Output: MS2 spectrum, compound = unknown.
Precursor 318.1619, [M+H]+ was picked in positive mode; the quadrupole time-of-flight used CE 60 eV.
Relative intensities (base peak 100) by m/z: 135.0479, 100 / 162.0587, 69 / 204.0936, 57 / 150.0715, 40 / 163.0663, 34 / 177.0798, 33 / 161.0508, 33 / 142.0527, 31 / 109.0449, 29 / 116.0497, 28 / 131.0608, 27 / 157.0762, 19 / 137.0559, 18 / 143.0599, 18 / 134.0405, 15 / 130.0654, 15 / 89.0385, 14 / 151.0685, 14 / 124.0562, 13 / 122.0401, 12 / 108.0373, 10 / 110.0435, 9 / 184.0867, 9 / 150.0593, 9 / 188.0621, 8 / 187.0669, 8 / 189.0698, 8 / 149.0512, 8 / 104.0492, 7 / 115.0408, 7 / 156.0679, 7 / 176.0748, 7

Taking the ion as [M+H]+, the neutral mass is 318.1619 - 1.0073 = 317.1546 Da.
Candidates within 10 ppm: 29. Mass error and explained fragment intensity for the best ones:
C10H20FN9S -0.1 ppm, 73%
C17H20FN3O2 +2.1 ppm, 88%
C10H17F2N9O +7.0 ppm, 80%
C12H23N5O3S +7.8 ppm, 70%
C12H18F3N7 -9.3 ppm, 68%
The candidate C17H20FN3O2 wins on explained fragment intensity; error +2.1 ppm, RDBE 9.
How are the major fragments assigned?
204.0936 C11H11FN3+, loss of C6H10O2
163.0663 C9H8FN2+, loss of C8H13NO2
162.0587 C9H7FN2+, loss of C8H14NO2
161.0508 C9H6FN2+, loss of C8H15NO2
150.0715 C9H9FN+, loss of C8H12N2O2
143.0599 C9H7N2+, loss of C8H14FNO2
142.0527 C9H6N2+, loss of C8H15FNO2
135.0479 C8H6FN+, loss of C9H15N2O2
109.0449 C7H6F+, loss of C10H15N3O2; fluorobenzyl
Observed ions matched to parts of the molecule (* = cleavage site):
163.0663 *c1ccc(-n2cccn2)c(F)c1
162.0587 *c1ccc(-n2cccn2)c(F)c1
161.0508 *c1ccc(-n2cccn2)c(F)c1
143.0599 *c1ccc(-n2cccn2)c(*)c1
In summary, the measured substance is CC(OC1CCCC1)C(=O)Nc1ccc(-n2cccn2)c(F)c1, of composition C17H20FN3O2.
